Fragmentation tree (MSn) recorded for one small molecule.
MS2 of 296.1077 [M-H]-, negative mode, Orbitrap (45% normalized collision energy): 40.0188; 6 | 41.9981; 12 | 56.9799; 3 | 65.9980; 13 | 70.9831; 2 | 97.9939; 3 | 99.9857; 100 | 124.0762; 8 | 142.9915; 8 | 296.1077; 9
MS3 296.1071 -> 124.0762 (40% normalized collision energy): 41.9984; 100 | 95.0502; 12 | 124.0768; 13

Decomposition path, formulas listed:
C13H18N3O3S- -(C6H8N2O2S)-> C7H10NO-
FORMULA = C13H19N3O3S
SMILES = CCNC(=O)CC1CCCCN1C(=O)c1csc(=O)[nH]1
